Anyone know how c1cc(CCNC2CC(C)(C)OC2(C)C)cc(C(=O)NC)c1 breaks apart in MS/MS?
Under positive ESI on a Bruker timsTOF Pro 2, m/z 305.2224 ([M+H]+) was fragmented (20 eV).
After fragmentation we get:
peakList <- data.frame(mass_to_charge = c(162.0922, 200.1078, 218.1184, 231.1501, 247.1811, 249.1607, 287.2128, 305.2233),
  relInt = c(4, 6, 3, 100, 5, 89, 3, 5))
Collision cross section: 175.9
